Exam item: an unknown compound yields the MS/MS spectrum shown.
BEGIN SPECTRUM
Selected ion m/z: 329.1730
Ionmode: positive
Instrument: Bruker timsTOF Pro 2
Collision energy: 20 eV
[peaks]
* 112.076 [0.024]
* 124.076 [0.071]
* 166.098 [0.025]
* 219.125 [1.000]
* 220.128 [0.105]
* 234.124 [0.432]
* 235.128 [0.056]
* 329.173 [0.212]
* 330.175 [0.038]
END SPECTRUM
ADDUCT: [M+H]+
NEUTRAL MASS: 328.1648
PRECURSOR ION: C16H21N6O2+
FRAGMENTS: 234.124 C12H16N3O2+, 219.125 C11H15N4O+, 124.076 C7H10NO+
FORMULA: C16H20N6O2
RDBE: 10
GROUPS: amide; tertiary amine; piperidine; pyrimidine
SMILES: O=C(Nc1ncccn1)C1CCN(Cc2noc(C3CC3)n2)CC1
